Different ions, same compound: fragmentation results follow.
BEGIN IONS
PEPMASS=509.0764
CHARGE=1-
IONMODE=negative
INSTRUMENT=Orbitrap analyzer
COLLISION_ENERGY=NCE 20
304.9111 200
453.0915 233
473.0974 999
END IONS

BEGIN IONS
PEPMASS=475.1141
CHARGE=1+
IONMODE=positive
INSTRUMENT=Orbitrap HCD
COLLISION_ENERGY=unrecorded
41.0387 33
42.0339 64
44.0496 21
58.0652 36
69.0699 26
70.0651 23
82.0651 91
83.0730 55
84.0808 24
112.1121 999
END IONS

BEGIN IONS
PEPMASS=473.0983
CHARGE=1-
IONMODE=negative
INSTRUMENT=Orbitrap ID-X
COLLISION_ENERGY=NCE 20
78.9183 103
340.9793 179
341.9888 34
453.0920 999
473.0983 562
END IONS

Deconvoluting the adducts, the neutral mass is 474.1070 from 509.0764 as [M+Cl]-, 474.1068 from 475.1141 as [M+H]+, 474.1056 from 473.0983 as [M-H]-.
Top-ranked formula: C22H24BrFN4O2
Assign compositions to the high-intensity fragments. from the [M+H]+ precursor, 112.1121 C7H14N+, 83.0730 C5H9N+, 82.0651 C5H8N+, 58.0652 C3H8N+, 42.0339 C2H4N+
Any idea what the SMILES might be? COc1cc2c(Nc3ccc(Br)cc3F)ncnc2cc1OCC1CCN(C)CC1
Known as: Vandetanib
